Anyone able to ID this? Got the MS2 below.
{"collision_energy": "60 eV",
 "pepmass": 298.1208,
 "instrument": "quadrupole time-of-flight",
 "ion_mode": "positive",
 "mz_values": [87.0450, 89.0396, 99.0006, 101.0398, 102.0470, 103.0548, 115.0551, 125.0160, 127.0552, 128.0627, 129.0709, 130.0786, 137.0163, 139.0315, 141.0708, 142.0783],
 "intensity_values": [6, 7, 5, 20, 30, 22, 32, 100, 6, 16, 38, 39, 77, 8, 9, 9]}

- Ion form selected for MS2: [M+H]+
- Best-fit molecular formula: C15H20ClNO3
- Putative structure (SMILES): O=C(O)CCCNC1(c2ccc(Cl)cc2)CCOCC1
